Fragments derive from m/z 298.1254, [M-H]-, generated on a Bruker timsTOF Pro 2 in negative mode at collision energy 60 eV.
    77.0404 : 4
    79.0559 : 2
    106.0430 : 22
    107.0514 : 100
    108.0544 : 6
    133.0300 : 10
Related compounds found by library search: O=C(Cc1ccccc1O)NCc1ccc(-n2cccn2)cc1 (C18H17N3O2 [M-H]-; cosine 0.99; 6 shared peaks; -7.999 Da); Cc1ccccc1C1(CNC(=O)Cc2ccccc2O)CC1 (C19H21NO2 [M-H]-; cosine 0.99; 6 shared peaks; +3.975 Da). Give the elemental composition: C18H18FNO2. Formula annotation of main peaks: 133.0300 C8H5O2-, 106.0430 C7H6O-. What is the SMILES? O=C(Cc1ccccc1O)NCC1(c2ccc(F)cc2)CC1.
